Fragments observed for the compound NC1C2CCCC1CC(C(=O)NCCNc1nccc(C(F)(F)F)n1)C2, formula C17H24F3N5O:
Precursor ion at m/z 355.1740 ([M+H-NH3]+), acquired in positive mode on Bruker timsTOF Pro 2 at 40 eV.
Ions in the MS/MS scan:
[67.055,5] [C5H7+]
[77.040,3]
[79.055,27] [C6H7+]
[91.055,6] [C7H7+]
[93.070,48] [C7H9+]
[121.102,100] [C9H13+]
[131.086,18]
[149.096,3] [C10H13O+]
[190.059,68] [C7H7F3N3+]
[192.139,13] [C12H18NO+]
[207.086,13] [C7H10F3N4+]
[337.161,3] [C17H20F3N4+]
Collision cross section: 185.7
